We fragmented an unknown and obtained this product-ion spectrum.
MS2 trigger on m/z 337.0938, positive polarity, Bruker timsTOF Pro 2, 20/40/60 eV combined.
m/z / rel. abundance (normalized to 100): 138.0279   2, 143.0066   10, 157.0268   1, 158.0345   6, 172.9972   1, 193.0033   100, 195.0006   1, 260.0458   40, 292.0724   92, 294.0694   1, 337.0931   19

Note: [M+H]+ assumed; M = 337.0938 - 1.0073 = 336.0865 Da.
95 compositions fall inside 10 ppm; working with C14H16ClF3N2O2 (+3.8 ppm; RDBE 6).
Assign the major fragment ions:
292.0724 C13H14ClF3NO+, loss of formamide (or NH3 + CO) (CH3NO)
260.0458 C12H10ClF3N+, loss of C2H7NO2
193.0033 C8H5ClF3+, loss of C6H12N2O2
Assign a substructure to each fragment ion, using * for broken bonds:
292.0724 *C1CC(OC)CN1Cc1cc(Cl)cc(C(F)(F)F)c1
260.0458 *C1CC(*)N(Cc2cc(Cl)cc(C(F)(F)F)c2)C1
193.0033 *Cc1cc(Cl)cc(C(F)(F)F)c1
The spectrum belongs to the C14H16ClF3N2O2 compound COC1CC(C(N)=O)N(Cc2cc(Cl)cc(C(F)(F)F)c2)C1.
